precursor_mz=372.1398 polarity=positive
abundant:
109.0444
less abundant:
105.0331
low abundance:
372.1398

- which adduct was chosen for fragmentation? [M+H]+
- Which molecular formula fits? C24H18FNO2
- What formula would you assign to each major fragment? 109.0444 C7H6F+; 105.0331 C7H5O+
- Do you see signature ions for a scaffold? 109.0444 = fluorobenzyl, 105.0331 = benzoyl
- Can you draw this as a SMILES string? Cc1ccc2c(c1)c(=O)c(C(=O)c1ccccc1)cn2Cc1ccccc1F
- MS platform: Orbitrap ID-X
- Which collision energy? NCE 45%
